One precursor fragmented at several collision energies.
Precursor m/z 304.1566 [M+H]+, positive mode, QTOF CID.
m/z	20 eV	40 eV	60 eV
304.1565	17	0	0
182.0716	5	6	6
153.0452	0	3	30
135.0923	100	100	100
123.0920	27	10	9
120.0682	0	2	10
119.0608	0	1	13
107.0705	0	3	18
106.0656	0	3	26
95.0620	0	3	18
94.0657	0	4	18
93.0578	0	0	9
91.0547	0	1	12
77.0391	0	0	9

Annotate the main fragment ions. 153.0452 C10H5N2+, 135.0923 C8H11N2+, 123.0920 C7H11N2+, 120.0682 C7H8N2+, 119.0608 C7H7N2+, 106.0656 C7H8N+, 95.0620 C5H7N2+
Empirical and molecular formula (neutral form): C18H17N5
Canonical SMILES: Cn1nc2c(c1CNc1cc(C#N)c3ccccc3n1)CCC2
Library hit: 2-[({2-methyl-2H,4H,5H,6H-cyclopenta[c]pyrazol-3-yl}methyl)amino]quinoline-4-carbonitrile
